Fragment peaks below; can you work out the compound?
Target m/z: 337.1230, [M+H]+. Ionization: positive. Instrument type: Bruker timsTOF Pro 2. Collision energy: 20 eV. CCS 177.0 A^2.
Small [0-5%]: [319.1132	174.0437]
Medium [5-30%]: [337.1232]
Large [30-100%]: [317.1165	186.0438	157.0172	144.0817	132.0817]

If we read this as [M+H]+, the neutral should be 337.1230 - 1.0073 = 336.1157 Da.
Against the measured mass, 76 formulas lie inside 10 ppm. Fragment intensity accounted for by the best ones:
C11H15F3N6O3 -0.1 ppm, 100%
C16H18ClFN4O +1.2 ppm, 100%
C14H14F2N6O2 +3.3 ppm, 100%
C8H16F4N6O4 -3.5 ppm, 100%
Coverage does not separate C16H18ClFN4O from C11H15F3N6O3; the formula is C16H18ClFN4O (+1.2 ppm, RDBE 9).
Interpretation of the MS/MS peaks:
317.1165 C16H18ClN4O+, loss of hydrogen fluoride (FH)
186.0438 C7H9ClN3O+, loss of C9H10FN
174.0437 C6H9ClN3O+, loss of C10H10FN
157.0172 C6H6ClN2O+, loss of C10H13FN2
132.0817 C6H11FNO+, loss of C10H8ClN3
Final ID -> Cc1c(Cl)c(C(=O)N2CCC(F)(c3cccnc3)CC2)nn1C | C16H18ClFN4O
